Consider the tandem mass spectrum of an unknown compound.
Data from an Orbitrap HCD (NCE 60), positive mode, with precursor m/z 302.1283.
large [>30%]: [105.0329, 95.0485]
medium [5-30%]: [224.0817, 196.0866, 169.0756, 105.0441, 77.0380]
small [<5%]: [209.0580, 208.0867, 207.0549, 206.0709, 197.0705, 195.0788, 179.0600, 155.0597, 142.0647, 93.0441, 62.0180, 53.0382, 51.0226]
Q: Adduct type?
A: [M+H]+
Q: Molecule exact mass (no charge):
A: 301.1215
Q: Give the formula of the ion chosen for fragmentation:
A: C19H16N3O+
Q: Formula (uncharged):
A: C19H15N3O
Q: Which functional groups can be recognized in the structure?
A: ketone, aniline nitrogen, nitrile, benzene ring
Q: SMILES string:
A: Cc1c(C#N)c(N)c(C(=O)c2ccccc2)n1-c1ccccc1
